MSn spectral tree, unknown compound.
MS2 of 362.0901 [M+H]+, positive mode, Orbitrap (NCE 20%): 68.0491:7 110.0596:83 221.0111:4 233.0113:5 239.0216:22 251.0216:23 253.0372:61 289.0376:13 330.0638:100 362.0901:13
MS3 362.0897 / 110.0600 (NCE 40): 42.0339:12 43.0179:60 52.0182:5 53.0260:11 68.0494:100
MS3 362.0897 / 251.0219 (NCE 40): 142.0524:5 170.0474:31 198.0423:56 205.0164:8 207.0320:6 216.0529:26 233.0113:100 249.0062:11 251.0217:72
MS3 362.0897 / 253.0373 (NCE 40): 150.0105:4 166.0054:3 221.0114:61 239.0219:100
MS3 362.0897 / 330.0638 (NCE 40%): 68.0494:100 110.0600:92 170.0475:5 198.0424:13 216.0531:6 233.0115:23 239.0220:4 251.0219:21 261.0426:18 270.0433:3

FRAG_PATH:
C17H17ClN3O4+, minus C11H9ClN2O3 gives C6H8NO+
C17H17ClN3O4+, minus C6H9NO gives C11H8ClN2O3+
C17H17ClN3O4+, minus C6H7NO gives C11H10ClN2O3+
C17H17ClN3O4+, minus CH4O gives C16H13ClN3O3+
Write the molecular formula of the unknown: C17H16ClN3O4
Molecular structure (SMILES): COC(=O)c1c(NCc2c(C)noc2C)c2cccc(Cl)c2[nH]c1=O
